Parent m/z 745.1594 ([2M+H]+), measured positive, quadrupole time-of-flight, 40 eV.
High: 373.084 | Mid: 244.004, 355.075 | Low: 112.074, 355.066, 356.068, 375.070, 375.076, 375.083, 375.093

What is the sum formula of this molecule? C16H15F3N2O3S. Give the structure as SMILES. Cc1c(C(=O)N2CCCC(C(=O)O)C2)sc2nc(C(F)(F)F)ccc12.
